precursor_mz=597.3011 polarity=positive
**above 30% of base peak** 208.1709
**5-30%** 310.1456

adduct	[2M+Na]+
formula	C14H25NO3S
fragments	310.1456 C14H25NNaO3S+; 208.1709 C13H22NO+
smiles	CC(CS(C)(=O)=O)N(C(=O)CC1CCCC1)C1CC1
instrument	Bruker timsTOF Pro 2
collision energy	60 eV
ccs	237.8
